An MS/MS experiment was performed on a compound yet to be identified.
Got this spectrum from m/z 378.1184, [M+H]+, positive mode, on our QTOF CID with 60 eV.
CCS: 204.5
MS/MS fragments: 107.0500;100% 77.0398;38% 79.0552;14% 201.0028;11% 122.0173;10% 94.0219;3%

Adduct [M+H]+ -> M = 378.1184 - 1.0073 = 377.1111 Da
Of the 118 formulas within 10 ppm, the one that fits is C19H20FNO4S (+3.8 ppm, RDBE 10).
Going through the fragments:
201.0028 C8H6FO3S+, loss of C11H15NO
122.0173 C7H3FO+, loss of C12H18NO3S
94.0219 C6H3F+, loss of C13H18NO4S
Likely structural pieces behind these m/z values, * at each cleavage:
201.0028 *C(=O)c1cc(S(C)(=O)=O)ccc1F
122.0173 *C(=O)c1cc(*)ccc1F
94.0219 *c1ccc(F)c(*)c1
The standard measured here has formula C19H20FNO4S and structure C(C1CC1)N(Cc1cccc(O)c1)C(=O)c1cc(S(C)(=O)=O)ccc1F.
